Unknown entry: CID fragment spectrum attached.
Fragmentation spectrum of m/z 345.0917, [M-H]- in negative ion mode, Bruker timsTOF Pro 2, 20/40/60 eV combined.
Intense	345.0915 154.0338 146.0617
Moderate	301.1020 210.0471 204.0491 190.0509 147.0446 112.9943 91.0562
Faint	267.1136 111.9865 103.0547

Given [M-H]-, one obtains M = 345.0917 + 1.0073 = 346.0990 Da.
Accurate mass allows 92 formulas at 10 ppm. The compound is C17H18N2O4S (+0.7 ppm, 10 rings plus double bonds).
Main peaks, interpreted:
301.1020 C16H17N2O2S-, loss of carbon dioxide (CO2)
210.0471 C9H10N2O2S-, loss of C8H7O2
154.0338 C7H8NOS-, loss of C10H9NO3
146.0617 C9H8NO-, loss of C8H9NO3S
91.0562 C7H7-, loss of C10H10N2O4S
Portions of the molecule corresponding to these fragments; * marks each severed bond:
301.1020 *C(Cc1ccccc1)NC(=O)c1cnc(C2CCCO2)s1
210.0471 *C(*)NC(=O)c1cnc(C2CCCO2)s1
154.0338 *c1cnc(C2CCCO2)s1
91.0562 *Cc1ccccc1
Annotation: c1cccc(CC(NC(=O)c2cnc(C3CCCO3)s2)C(=O)O)c1, C17H18N2O4S
